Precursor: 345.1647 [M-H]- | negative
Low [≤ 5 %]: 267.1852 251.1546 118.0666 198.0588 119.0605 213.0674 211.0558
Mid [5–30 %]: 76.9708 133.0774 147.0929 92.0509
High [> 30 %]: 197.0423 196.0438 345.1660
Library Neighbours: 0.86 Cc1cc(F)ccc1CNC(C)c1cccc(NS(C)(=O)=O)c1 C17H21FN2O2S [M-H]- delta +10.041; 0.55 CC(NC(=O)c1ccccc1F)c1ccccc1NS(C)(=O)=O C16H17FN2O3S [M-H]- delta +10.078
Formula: C19H26N2O2S
Smiles: Cc1cc(C)c(CNC(C)c2cccc(NS(C)(=O)=O)c2)cc1C
Instrument: Bruker timsTOF Pro 2
Collision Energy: 40 eV
Ccs: 191.2
